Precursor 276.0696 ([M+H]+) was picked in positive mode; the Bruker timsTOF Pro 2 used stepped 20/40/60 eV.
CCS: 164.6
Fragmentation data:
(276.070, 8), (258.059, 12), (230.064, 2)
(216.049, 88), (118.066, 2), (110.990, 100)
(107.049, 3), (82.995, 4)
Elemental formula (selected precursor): C14H14NO3S+. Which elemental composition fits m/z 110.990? C5H3OS+. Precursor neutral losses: H2O (water) to 258.059, C2H4O2 (acetic acid) to 216.049. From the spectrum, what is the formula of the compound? C14H13NO3S. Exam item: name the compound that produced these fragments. 3-[4-(thiophene-2-amido)phenyl]propanoic acid. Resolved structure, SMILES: N(C(=O)c1cccs1)c1ccc(CCC(=O)O)cc1.
